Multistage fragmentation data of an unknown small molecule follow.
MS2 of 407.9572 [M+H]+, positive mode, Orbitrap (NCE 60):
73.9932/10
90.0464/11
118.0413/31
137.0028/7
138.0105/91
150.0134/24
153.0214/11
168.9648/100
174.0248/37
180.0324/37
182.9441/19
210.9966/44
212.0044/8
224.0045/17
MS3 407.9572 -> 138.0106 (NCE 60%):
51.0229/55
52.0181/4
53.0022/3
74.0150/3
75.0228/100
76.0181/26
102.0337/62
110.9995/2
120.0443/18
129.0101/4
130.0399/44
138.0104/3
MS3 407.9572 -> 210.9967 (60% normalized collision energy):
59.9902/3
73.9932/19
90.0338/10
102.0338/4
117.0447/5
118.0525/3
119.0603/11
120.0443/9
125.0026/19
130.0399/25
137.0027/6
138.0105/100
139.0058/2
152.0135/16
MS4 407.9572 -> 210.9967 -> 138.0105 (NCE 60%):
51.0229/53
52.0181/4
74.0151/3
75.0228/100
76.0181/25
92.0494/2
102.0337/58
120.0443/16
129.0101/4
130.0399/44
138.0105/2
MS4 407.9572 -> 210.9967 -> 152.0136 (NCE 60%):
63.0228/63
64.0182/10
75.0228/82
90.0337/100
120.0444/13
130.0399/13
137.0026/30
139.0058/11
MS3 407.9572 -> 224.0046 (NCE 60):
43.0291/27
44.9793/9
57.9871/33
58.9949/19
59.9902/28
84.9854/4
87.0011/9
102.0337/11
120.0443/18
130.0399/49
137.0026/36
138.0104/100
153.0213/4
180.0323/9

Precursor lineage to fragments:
C16H12BrClN3OS+ -(C7H5BrO)-> C9H7ClN3S+
{"formula": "C16H11BrClN3OS", "smiles": "O=C(CSc1n[nH]c(-c2ccccc2Cl)n1)c1ccc(Br)cc1"}
